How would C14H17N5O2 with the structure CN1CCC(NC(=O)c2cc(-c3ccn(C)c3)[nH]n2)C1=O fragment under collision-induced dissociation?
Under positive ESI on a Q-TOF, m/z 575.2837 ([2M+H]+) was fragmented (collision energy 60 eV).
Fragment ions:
98.059|28 C5H8NO+ / 118.067|5 / 174.066|100 C9H8N3O+ / 242.140|33 C13H16N5+ / 270.137|8 C14H16N5O+
